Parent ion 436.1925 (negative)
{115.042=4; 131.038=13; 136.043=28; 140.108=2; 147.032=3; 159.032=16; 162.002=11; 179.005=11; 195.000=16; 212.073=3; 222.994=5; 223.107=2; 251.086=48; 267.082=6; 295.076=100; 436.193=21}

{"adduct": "[M-H]-", "neutral_mass": "437.1984", "candidate_formulas": "C21H28F5NO3 (+1.9 ppm), C15H30F3N3O8 (+2.9 ppm), C21H31N3O5S (+3.1 ppm), C26H29ClFN3 (-8.3 ppm); 137 CHNOPSFCl formulas within 10 ppm", "formula": "C21H31N3O5S", "fragments": "222.994 C9H5NO4S-, 179.005 C8H5NO2S-, 162.002 C8H4NOS-, 136.043 C4H10NO2S-, 131.038 C8H5NO-", "smiles": "CCN(CC)S(=O)(=O)c1cccc(C(=O)NCC(=O)N2CCCC3COCCC32)c1", "instrument": "Bruker timsTOF Pro 2", "collision_energy": "40 eV", "ccs": "202.4"}
